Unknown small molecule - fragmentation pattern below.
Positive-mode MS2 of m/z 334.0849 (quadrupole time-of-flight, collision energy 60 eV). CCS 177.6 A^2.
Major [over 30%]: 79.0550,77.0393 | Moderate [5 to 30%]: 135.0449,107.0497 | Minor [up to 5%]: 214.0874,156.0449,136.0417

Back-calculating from [M+H]+, 334.0849 - 1.0073 yields a neutral mass of 333.0776 Da.
Accurate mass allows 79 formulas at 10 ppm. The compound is C17H16ClNO4 (+2.5 ppm, 10 rings plus double bonds).
My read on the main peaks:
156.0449 C10H6NO+, loss of C7H11ClO3
135.0449 C8H7O2+, loss of C9H10ClNO2
107.0497 C7H7O+, loss of C10H10ClNO3
79.0550 C6H7+, loss of C11H10ClNO4
77.0393 C6H5+, loss of C11H12ClNO4; phenyl
Pretty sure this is O=C(Nc1cc2c(cc1Cl)OCCCO2)c1ccoc1C1CC1 - formula checks out as C17H16ClNO4.
